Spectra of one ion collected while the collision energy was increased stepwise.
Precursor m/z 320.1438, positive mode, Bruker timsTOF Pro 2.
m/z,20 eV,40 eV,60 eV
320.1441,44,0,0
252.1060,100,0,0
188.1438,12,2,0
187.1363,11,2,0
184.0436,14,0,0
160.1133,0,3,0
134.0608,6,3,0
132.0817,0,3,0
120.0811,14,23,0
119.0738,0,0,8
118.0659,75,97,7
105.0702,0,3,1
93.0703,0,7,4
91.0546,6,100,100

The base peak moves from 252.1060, C13H18NO2S+, at the lowest energy to 91.0546, C7H7+, at the highest.
adduct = [M+H]+
fragments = 252.1060 C13H18NO2S+, 184.0436 C8H10NO2S+, 120.0811 C8H10N+, 118.0659 C8H8N+, 91.0546 C7H7+
formula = C16H21N3O2S
smiles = CC1(S(=O)(=O)NCc2ccc(Cn3cccn3)cc2)CCC1
